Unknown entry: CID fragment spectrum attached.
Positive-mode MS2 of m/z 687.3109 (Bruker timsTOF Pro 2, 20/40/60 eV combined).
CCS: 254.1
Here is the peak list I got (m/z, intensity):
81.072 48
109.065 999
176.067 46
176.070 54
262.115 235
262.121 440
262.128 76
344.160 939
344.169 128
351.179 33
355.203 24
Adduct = [2M+H]+
Formula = C18H21N3O4
Smiles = Cc1ccc(C(C)NC(=O)NC(C)c2ccc3c(c2)NC(=O)CO3)o1
Name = 3-[1-(5-methylfuran-2-yl)ethyl]-1-[1-(3-oxo-3,4-dihydro-2H-1,4-benzoxazin-6-yl)ethyl]urea
